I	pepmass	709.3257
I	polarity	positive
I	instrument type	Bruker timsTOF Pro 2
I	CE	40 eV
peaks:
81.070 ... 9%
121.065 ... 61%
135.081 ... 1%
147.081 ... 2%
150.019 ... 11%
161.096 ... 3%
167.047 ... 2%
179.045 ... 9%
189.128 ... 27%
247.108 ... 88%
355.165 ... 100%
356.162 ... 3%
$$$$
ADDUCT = [2M+H]+
FORMULA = C20H22N2O4
GROUPS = amide; methoxy; nitro; benzene ring
SMILES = COc1ccc(C2CCCCCN2C(=O)c2ccc([N+](=O)[O-])cc2)cc1
